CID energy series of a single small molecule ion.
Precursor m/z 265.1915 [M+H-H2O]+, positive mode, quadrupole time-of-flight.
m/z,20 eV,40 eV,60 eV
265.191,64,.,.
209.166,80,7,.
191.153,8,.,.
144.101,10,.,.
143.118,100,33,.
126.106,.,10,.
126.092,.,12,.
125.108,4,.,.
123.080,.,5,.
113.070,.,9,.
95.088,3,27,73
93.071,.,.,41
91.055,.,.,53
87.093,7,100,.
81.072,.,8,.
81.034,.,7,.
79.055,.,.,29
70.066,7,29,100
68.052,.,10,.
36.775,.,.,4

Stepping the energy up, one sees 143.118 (C7H15N2O+) lose its lead to 70.066 (C4H8N+).
- Determine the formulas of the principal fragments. 209.166 C12H21N2O+, 143.118 C7H15N2O+, 126.092 C7H12NO+, 93.071 C7H9+, 91.055 C7H7+, 87.093 C4H11N2+, 79.055 C6H7+, 70.066 C4H8N+
- What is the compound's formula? C15H26N2O3
- Top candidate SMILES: CCC(=O)N1CCC(NC(=O)CC2(O)CCCCC2)C1
